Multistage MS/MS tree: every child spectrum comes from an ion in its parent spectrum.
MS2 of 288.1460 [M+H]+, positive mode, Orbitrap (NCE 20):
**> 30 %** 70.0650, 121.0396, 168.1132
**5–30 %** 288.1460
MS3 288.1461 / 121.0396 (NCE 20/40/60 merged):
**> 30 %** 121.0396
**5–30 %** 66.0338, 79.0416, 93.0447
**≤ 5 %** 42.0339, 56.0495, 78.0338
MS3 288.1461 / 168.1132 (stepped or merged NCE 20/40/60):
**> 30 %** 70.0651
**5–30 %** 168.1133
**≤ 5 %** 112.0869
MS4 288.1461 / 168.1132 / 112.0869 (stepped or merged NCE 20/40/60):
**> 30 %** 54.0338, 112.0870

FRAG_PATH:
C14H18N5O2+, minus C8H13N3O gives C6H5N2O+
C14H18N5O2+, minus C6H4N2O gives C8H14N3O+, minus C3H4O gives C5H10N3+
Q: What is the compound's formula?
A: C14H17N5O2
Q: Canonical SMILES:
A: CCc1nc(C2CCCN2C(=O)Nc2ccncc2)no1
